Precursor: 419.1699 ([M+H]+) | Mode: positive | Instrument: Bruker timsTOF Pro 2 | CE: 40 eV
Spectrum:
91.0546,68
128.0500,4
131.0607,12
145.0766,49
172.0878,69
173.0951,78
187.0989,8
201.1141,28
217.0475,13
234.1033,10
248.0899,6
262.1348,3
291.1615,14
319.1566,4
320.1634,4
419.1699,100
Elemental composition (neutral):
C21H21F3N4O2
What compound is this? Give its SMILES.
CC(c1ccc(-n2cncn2)cc1)N(C)C(=O)c1ccc(COCC(F)(F)F)cc1
Record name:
N-methyl-N-{1-[4-(1H-1,2,4-triazol-1-yl)phenyl]ethyl}-4-[(2,2,2-trifluoroethoxy)methyl]benzamide
